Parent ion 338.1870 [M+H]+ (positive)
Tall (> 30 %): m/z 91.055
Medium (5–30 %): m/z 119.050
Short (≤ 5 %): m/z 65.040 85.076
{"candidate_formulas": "C20H23N3O2 (+2.1 ppm), C14H25F2N3O4 (-4.7 ppm), C17H27N3O2S (-7.9 ppm); 30 CHNOPSFCl formulas within 10 ppm", "formula": "C20H23N3O2", "diagnostic_ions": "91.055 = benzyl/tropylium", "groups": "tertiary amine; urea; benzene ring; piperazine", "smiles": "O=C(NC1COc2ccccc21)N1CCN(Cc2ccccc2)CC1", "instrument": "Bruker timsTOF Pro 2", "collision_energy": "60 eV", "ccs": "245.2"}
